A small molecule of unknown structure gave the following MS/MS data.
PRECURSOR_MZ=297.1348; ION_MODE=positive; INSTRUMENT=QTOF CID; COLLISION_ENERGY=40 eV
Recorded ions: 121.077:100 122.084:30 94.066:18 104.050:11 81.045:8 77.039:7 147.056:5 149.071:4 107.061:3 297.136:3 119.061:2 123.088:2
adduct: [M+H]+
formula: C16H16N4O2
smiles: COc1ccc(-c2noc(C3CCn4cncc4C3)n2)cc1
